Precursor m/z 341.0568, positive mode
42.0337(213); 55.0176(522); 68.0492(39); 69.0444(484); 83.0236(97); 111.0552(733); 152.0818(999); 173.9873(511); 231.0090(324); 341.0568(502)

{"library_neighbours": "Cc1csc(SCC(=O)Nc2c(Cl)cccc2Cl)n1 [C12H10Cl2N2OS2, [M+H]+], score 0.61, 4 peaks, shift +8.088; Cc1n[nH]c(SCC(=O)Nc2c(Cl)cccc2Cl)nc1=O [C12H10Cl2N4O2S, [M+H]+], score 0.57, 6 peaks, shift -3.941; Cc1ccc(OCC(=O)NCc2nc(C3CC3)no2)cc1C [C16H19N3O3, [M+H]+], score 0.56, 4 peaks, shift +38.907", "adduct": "[M+H]+", "candidate_formulas": "C14H14Cl2N4O2 (+0.4 ppm), C10H6F2N8O4 (+4.5 ppm), C8H14ClF4N4O2P (+4.8 ppm), C14H16ClF3O2S (-4.8 ppm), C12H18ClO7P (+4.9 ppm); 66 CHNOPSFCl formulas within 5 ppm", "formula": "C14H14Cl2N4O2", "fragments": "231.0090 C9H9Cl2N2O+; 173.9873 C7H6Cl2N+; 152.0818 C7H10N3O+; 111.0552 C5H7N2O+; 83.0236 C3H3N2O+; 69.0444 C3H5N2+; 55.0176 C3H3O+; 42.0337 C2H4N+", "groups": "amide, tertiary amine, benzene ring, aryl chloride", "smiles": "Cc1noc(C2CN(CC(=O)Nc3ccc(Cl)c(Cl)c3)C2)n1", "instrument": "Orbitrap ID-X", "collision_energy": "NCE 20/30/60 merged"}
